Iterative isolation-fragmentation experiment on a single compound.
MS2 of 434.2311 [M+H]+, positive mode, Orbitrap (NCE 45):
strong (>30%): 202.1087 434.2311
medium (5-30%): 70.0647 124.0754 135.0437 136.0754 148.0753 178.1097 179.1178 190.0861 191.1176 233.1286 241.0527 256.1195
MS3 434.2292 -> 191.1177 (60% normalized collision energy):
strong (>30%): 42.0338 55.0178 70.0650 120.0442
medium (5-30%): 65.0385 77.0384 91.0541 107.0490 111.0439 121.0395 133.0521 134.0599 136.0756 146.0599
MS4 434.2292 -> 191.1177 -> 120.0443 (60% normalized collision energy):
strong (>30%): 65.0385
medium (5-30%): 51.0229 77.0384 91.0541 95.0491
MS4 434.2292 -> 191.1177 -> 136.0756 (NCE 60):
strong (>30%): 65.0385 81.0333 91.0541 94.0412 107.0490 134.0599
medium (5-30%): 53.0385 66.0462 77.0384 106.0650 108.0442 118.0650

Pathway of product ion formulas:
C23H28N7O2+ -(C12H13N5O)-> C11H15N2O+ -(C4H9N)-> C7H6NO+
C23H28N7O2+ -(C12H13N5O)-> C11H15N2O+ -(C3H5N)-> C8H10NO+
Question: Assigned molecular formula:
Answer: C23H27N7O2
Question: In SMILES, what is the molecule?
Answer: Cc1cc(C)n(-c2cc(N3CC(C(=O)N4CCN(c5ccc(O)cc5)CC4)C3)ncn2)n1
